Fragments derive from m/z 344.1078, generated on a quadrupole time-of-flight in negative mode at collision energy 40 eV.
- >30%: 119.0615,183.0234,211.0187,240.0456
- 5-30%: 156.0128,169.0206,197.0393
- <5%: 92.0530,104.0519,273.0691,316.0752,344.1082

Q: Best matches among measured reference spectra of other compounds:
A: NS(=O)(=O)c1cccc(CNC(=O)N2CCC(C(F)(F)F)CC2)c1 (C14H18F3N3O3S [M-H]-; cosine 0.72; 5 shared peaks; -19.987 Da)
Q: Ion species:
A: [M-H]-
Q: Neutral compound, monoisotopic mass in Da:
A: 345.1147
Q: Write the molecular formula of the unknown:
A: C17H19N3O3S
Q: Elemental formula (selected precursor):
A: C17H18N3O3S-
Q: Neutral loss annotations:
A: C2H4 (ethylene) to 316.0752
Q: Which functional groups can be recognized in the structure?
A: sulfonamide, urea, benzene ring
Q: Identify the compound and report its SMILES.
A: NS(=O)(=O)c1ccc(CNC(=O)N2CCC2c2ccccc2)cc1
